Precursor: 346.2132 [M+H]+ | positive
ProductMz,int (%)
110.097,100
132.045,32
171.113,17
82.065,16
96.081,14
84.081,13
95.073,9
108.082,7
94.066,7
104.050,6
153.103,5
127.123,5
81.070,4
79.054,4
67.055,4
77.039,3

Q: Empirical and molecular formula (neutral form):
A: C19H27N3O3
Q: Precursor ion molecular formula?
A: C19H28N3O3+
Q: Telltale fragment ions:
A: 84.081 = tetrahydropyridinium (piperidine type)
Q: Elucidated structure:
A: CC(C)(C)OC(=O)NCC1CCN(Cc2nc3ccccc3o2)CC1
Q: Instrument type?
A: Bruker timsTOF Pro 2
Q: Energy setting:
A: 60 eV
Q: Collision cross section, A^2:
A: 184.6
